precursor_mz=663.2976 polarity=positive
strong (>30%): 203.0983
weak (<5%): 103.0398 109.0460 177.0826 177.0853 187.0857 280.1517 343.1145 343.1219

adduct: [2M+H]+
formula: C16H18FN5O2
fragments: 203.0983 C12H12FN2+
smiles: Cc1c(C(C)NC(=O)C2CNC(=O)N2)cnn1-c1ccc(F)cc1
instrument: Bruker timsTOF Pro 2
collision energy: 60 eV
ccs: 241.7
